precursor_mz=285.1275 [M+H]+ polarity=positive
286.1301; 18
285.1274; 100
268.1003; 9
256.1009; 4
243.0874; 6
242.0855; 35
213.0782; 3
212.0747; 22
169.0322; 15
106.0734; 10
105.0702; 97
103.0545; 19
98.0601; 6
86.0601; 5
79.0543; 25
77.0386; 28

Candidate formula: C13H20N2O3S
Assign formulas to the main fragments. 268.1003 C13H18NO3S+; 242.0855 C11H16NO3S+; 212.0747 C10H14NO2S+; 169.0322 C8H9O2S+; 105.0702 C8H9+; 103.0545 C8H7+; 98.0601 C5H8NO+; 77.0386 C6H5+
What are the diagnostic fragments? 77.0386 = phenyl
What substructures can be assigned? primary amine; sulfonamide; benzene ring; morpholine
Propose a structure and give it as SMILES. Cc1ccc(S(=O)(=O)N2CCOC(CN)C2)c(C)c1
Best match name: 1-[4-(2,4-dimethylbenzenesulfonyl)morpholin-2-yl]methanamine
Instrument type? Bruker timsTOF Pro 2
Which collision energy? 20/40/60 eV combined
Collision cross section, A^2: 162.9
